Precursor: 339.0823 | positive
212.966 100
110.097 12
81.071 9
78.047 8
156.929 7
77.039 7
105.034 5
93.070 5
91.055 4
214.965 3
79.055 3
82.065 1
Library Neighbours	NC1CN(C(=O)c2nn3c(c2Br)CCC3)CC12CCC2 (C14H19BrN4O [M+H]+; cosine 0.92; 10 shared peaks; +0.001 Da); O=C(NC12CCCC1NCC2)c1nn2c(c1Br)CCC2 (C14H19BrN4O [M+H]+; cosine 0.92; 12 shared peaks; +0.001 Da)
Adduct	[M+H]+
Neutral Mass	338.0742
Formula	C14H19BrN4O
Precursor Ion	C14H20BrN4O+
Groups	amide, secondary amine, pyrrolidine, pyrazole, aryl bromide
Smiles	N1CC2CCCC2(NC(=O)c2nn3c(c2Br)CCC3)C1
Instrument	Bruker timsTOF Pro 2
Collision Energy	60 eV
Ccs	175.0
